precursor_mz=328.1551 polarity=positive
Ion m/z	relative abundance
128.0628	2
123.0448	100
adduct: [M+H]+
formula: C19H21NO4
fragments: 123.0448 C7H7O2+
rdbe: 10
smiles: Cc1cc(C(=O)N2CCC(C(=O)O)(c3ccccc3)CC2)oc1C
name: 1-(4,5-dimethylfuran-2-carbonyl)-4-phenylpiperidine-4-carboxylic acid
instrument: Bruker timsTOF Pro 2
collision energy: 60 eV
ccs: 181.3
